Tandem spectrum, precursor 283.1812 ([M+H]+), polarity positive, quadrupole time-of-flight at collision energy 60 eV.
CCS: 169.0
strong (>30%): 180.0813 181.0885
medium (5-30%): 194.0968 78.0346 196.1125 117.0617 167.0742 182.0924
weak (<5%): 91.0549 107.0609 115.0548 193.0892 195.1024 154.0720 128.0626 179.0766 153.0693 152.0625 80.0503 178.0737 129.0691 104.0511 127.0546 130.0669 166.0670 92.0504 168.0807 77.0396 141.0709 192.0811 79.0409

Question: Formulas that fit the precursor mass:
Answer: C18H22N2O (+2.5 ppm), C8H20F2N8O (+3.9 ppm), C11H19FN8 (+8.0 ppm), C15H26N2OS (-9.4 ppm); 14 CHNOPSFCl formulas within 10 ppm
Question: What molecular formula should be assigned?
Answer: C18H22N2O
Question: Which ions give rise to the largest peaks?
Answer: 196.1125 C14H14N+, 194.0968 C14H12N+, 181.0885 C13H11N+, 180.0813 C13H10N+, 115.0548 C9H7+, 107.0609 C6H7N2+, 91.0549 C7H7+, 78.0346 C5H4N+
Question: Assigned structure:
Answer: CCCC(=O)NC(Cc1ccc(C)cc1)c1ccccn1
